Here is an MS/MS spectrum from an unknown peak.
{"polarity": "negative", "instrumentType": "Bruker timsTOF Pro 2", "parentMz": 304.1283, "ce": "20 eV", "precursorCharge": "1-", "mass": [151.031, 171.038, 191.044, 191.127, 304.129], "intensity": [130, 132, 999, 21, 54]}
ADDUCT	[M-H]-
FORMULA	C13H18F3N3O2
SMILES	CCC(CC)NC(=O)Nc1ccnc(OCC(F)(F)F)c1
